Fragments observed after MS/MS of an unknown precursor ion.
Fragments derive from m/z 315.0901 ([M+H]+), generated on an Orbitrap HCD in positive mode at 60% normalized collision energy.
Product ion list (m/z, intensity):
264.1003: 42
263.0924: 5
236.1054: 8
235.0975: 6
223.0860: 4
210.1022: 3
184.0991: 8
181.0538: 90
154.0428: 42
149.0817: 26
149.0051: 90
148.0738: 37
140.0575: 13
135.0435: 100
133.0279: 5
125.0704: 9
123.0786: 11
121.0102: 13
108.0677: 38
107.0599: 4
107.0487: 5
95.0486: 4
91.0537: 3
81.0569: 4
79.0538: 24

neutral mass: 314.0837
diagnostic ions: 91.0537 = benzyl/tropylium
formula: C15H14N4O2S
rdbe: 11
groups: carboxylic acid, thioether, benzene ring, pyrimidine
smiles: Cc1cc(C)n2nc(SCc3ccccc3C(=O)O)nc2n1
